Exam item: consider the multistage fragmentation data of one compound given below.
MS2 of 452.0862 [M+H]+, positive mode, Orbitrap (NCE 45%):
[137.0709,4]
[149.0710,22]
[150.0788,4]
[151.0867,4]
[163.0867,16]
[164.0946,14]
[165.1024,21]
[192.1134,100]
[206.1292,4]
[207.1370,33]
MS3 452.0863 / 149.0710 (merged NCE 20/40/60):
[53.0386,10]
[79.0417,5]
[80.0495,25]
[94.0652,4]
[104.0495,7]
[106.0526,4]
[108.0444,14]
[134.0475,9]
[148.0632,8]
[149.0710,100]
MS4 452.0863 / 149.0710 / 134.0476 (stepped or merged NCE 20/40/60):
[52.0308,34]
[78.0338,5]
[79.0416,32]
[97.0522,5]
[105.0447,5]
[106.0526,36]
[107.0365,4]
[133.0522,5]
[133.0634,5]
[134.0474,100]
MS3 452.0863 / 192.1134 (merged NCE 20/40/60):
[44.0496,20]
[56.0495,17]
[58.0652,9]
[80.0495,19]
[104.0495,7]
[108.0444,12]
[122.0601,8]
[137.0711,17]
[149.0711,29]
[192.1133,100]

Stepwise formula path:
C20H23ClN3O3S2+, minus C12H14ClNO2S2 gives C8H9N2O+, minus CH3 gives C7H6N2O+
C20H23ClN3O3S2+, minus C10H9ClO2S2 gives C10H14N3O+
Q: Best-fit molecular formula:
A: C20H22ClN3O3S2
Q: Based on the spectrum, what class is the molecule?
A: Organoheterocyclic compounds > Diazinanes > Piperazines
Q: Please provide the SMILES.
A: COc1ccc(NS(=O)(=O)c2sc3ccc(Cl)cc3c2C)cc1N1CCNCC1
